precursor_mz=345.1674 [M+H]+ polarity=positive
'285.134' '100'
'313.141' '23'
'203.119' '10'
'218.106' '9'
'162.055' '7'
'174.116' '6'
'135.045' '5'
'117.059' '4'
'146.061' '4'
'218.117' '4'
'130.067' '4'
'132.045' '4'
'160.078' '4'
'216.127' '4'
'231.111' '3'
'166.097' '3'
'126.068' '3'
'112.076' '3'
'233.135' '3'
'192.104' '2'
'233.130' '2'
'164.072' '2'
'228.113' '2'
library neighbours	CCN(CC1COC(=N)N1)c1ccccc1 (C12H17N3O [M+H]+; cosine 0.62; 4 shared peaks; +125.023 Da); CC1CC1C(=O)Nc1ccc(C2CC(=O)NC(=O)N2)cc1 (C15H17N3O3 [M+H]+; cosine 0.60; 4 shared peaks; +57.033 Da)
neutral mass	344.1597
formula	C16H20N6O3
precursor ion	C16H21N6O3+
groups	ester; amide; methoxy; aniline nitrogen; benzene ring; piperazine
smiles	COC(=O)c1ccc(N2CCN(C(=O)Cn3cnnn3)C(C)C2)cc1
instrument	Bruker timsTOF Pro 2
collision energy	stepped 20/40/60 eV
ccs	181.9
